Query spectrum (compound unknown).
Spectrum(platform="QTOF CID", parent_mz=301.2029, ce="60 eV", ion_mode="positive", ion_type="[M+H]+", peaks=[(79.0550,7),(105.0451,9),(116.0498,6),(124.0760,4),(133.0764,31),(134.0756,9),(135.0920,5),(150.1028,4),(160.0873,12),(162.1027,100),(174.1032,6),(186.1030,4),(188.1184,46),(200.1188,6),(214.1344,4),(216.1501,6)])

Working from [M+H]+: M = 301.2029 - 1.0073 = 300.1956 Da.
10 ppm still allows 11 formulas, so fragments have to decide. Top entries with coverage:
C14H25FN4O2 -1.8 ppm, 8%
C17H24N4O +2.0 ppm, 96%
C15H29N2O2P -3.5 ppm, 6%
C10H21FN10 +7.2 ppm, 86%
C14H28N4OS -9.2 ppm, 11%
C17H24N4O accounts for the largest share of fragment intensity and is selected (+2.0 ppm, RDBE 8).
Top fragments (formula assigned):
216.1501 C13H18N3+, loss of C4H7NO
188.1184 C11H14N3+, loss of C6H11NO
174.1032 C10H12N3+, loss of C7H13NO
162.1027 C9H12N3+, loss of C8H13NO
160.0873 C9H10N3+, loss of C8H15NO
133.0764 C8H9N2+, loss of C9H16N2O
116.0498 C8H6N+, loss of C9H19N3O
105.0451 C6H5N2+, loss of C11H20N2O
79.0550 C6H7+, loss of C11H18N4O
Fragment-to-structure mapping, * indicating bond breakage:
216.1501 *C1CCN(c2ncc3c(n2)CCCC3)CC1
133.0764 *c1ncc2c(n1)CCCC2
Conclusion: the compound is O=C1CCCN1C1CCN(c2ncc3c(n2)CCCC3)CC1, formula C17H24N4O.
